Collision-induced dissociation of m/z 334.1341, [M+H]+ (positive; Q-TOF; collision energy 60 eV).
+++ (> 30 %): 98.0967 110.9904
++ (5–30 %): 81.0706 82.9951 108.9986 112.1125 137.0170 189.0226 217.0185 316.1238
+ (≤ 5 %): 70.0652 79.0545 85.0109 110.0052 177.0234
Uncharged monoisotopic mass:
333.1259
Deduce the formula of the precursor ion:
C15H20N5O2S+
Dominant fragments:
316.1238 C15H18N5OS+; 217.0185 C9H5N4OS+; 189.0226 C8H5N4S+; 112.1125 C7H14N+; 110.9904 C5H3OS+; 108.9986 C5H3NS+; 98.0967 C6H12N+; 81.0706 C6H9+
What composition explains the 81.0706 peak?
C6H9+
Characteristic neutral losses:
H2O (water) to 316.1238
Neutral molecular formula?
C15H19N5O2S
Anyone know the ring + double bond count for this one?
9
Present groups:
amide, thiophene
Assigned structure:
O=C(Nc1ncn(CC(=O)N2CCCCCC2)n1)c1cccs1
